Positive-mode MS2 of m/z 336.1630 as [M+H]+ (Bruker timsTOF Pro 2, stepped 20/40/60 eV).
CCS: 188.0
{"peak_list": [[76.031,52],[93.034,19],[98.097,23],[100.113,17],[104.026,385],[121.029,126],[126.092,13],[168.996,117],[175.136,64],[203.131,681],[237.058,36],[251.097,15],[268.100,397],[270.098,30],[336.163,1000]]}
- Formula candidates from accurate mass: C18H25NO3S (+0.6 ppm), C8H23F2N7O3S (+1.8 ppm), C13H20F3N5O2 (-3.5 ppm), C13H25F4NO2S (+4.5 ppm), C14H21N7OS (+8.6 ppm); 37 CHNOPSFCl formulas within 10 ppm
- What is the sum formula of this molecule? C18H25NO3S
- Deduced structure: CC1CCN(C(=O)c2ccc(S(=O)(=O)C3CCCC3)cc2)CC1
